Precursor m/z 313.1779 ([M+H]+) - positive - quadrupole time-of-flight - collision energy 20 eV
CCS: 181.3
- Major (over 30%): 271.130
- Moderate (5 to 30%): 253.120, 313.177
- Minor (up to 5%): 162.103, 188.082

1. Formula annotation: C16H20N6O
2. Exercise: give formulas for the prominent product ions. 271.130 C13H15N6O+, 253.120 C13H13N6+
3. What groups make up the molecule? amide; pyridine; pyrazole
4. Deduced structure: CC(C)n1nccc1NC(=O)c1cc(C)nc2c1c(C)nn2C
